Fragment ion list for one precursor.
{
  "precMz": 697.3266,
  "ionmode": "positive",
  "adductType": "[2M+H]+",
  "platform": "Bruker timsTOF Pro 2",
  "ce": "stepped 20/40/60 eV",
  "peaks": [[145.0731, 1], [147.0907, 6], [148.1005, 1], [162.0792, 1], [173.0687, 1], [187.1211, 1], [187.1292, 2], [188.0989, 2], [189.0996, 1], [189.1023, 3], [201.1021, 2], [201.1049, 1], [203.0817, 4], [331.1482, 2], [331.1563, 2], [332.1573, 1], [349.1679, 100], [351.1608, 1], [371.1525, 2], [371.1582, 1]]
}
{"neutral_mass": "348.1586", "precursor_ion": "C40H41N8O4+", "fragments": "349.1679 C20H21N4O2+; 203.0817 C11H11N2O2+; 189.1023 C11H13N2O+; 147.0907 C9H11N2+", "formula": "C20H20N4O2", "rdbe": "13", "groups": "amide; nitrile; benzene ring; pyridine; indole", "smiles": "c1(CCC(=O)Nc2ccc3ccn(C)c3c2)c(C)[nH]c(=O)c(C#N)c1C", "name": "3-(5-cyano-2,4-dimethyl-6-oxo-1,6-dihydropyridin-3-yl)-N-(1-methyl-1H-indol-6-yl)propanamide"}
